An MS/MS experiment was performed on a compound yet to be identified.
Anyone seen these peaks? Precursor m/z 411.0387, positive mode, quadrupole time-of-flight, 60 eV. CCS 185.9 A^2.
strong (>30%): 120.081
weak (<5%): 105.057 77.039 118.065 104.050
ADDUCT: [M+H]+
FRAGMENTS: 120.081 C8H10N+
FORMULA: C17H19BrN2O3S
RDBE: 9
GROUPS: methoxy; aniline nitrogen; sulfonamide; benzene ring; piperazine; aryl bromide
NAME: 1-(5-bromo-2-methoxybenzenesulfonyl)-4-phenylpiperazine
SMILES: COc1ccc(Br)cc1S(=O)(=O)N1CCN(c2ccccc2)CC1
